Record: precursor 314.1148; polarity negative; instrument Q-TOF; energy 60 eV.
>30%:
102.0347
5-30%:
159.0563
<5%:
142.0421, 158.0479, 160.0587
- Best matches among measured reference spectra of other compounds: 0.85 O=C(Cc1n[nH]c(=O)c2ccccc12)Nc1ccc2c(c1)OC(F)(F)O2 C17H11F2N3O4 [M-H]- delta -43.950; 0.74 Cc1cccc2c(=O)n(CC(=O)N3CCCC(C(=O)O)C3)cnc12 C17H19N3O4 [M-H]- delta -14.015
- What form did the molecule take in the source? [M-H]-
- Molecular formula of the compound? C16H17N3O4
- Notes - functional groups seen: carboxylic acid, amide, benzene ring
- Output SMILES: Cc1nnc(-c2ccc(C(=O)NC3CCCC3C(=O)O)cc2)o1
